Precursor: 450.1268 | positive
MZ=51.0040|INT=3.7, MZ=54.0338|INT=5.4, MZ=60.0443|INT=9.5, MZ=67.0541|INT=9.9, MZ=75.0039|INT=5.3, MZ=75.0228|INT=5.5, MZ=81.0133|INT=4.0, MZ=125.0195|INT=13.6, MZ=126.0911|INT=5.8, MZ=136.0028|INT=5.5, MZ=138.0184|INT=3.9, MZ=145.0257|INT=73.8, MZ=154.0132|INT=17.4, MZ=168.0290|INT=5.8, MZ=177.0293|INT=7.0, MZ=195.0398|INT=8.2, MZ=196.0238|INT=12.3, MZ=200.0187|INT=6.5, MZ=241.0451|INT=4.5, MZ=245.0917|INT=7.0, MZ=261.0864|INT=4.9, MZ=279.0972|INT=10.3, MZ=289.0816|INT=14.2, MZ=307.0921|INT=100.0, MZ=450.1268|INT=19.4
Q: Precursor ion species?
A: [M+H]+
Q: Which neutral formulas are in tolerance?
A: C18H23Cl2F2N5O2 (-0.4 ppm), C21H18F3N3O5 (-0.7 ppm), C17H31ClF2NO2PS2 (+1.1 ppm), C14H18F3N9O3S (-2.3 ppm), C12H23ClF6N5O2P (+2.9 ppm); 139 CHNOPSFCl formulas within 5 ppm
Q: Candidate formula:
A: C21H18F3N3O5
Q: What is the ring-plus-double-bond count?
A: 13
Q: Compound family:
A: Pyridines and derivatives / Pyridinecarboxylic acids and derivatives
Q: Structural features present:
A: amide; lactam; benzene ring; pyridine; aryl fluoride
Q: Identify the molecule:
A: Bictegravir
Q: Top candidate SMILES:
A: O=C(NCc1c(F)cc(F)cc1F)c1cn2c(c(O)c1=O)C(=O)N1C3CCC(C3)OC1C2
Q: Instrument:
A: Orbitrap ID-X, MSn scans merged into one pseudo-MS2
Q: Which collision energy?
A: NCE 20/40/45/60 merged
